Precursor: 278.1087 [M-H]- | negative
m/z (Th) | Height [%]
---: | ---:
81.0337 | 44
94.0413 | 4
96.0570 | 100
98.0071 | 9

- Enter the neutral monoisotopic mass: 279.1154
- Write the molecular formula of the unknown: C12H17N5OS
- Assign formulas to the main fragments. 98.0071 C4H4NS-; 96.0570 C4H6N3-; 94.0413 C4H4N3-
- Enter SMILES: c1(C(CC)NC(=O)Nc2ccnn2C)nc(C)cs1
- Which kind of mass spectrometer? Bruker timsTOF Pro 2
- Which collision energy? 40 eV
- Collision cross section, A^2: 172.1
